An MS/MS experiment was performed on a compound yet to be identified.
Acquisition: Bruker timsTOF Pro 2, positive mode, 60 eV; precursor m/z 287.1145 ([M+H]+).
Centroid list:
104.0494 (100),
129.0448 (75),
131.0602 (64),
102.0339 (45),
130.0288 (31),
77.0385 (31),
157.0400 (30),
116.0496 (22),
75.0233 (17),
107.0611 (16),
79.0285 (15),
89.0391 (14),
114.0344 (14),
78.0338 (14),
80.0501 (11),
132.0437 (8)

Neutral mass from [M+H]+: 287.1145 - 1.0073 = 286.1072 Da.
Taking C14H14N4O3 from the 33 candidates at 10 ppm (+2.2 ppm error, RDBE 10).
The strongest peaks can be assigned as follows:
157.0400 C9H5N2O+, loss of C5H10N2O2
130.0288 C8H4NO+, loss of C6H11N3O2
129.0448 C8H5N2+, loss of C6H10N2O3
116.0496 C8H6N+, loss of C6H9N3O3
104.0494 C7H6N+, loss of C7H9N3O3
102.0339 C7H4N+, loss of C7H11N3O3
77.0385 C6H5+, loss of C8H10N4O3; phenyl
Fragments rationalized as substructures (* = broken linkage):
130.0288 *CC(=O)Nc1ccc(*)cc1
77.0385 *c1ccc(*)cc1
Spectrum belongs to 1-[4-(pent-4-enamido)phenyl]-1H-1,2,3-triazole-4-carboxylic acid (C14H14N4O3); structure given as C=CCCC(=O)Nc1ccc(-n2cc(C(=O)O)nn2)cc1.
Similar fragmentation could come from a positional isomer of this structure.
